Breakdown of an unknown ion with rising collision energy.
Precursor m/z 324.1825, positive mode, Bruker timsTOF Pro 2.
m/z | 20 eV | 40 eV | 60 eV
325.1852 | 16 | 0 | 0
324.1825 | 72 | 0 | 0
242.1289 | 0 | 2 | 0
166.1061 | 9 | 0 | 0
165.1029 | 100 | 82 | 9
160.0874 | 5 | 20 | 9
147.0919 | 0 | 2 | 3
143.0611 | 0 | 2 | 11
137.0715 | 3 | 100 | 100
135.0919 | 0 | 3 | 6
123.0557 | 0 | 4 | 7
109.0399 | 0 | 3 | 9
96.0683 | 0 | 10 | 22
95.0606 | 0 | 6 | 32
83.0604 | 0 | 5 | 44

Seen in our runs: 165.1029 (C9H13N2O+) tops the low-energy scan, 137.0715 (C7H9N2O+) tops the high-energy scan.
Ion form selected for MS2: [M+H]+
Suggest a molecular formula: C18H21N5O
Identify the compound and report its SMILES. Cc1cccc2c(NC3CCCOC3c3nccn3C)ncnc12
